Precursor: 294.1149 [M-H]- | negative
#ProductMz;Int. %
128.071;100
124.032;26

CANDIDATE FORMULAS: C15H18FNO4 (+0.6 ppm), C11H17N7OS (+2.2 ppm), C13H23F2NS2 (-6.2 ppm), C8H21N7OS2 (-9.2 ppm); 27 CHNOPSFCl formulas within 10 ppm
FORMULA: C15H18FNO4
SMILES: COc1ccc(CC(=O)N2CCC(C)(C(=O)O)C2)cc1F
INSTRUMENT: Bruker timsTOF Pro 2
COLLISION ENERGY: 40 eV
CCS: 176.3
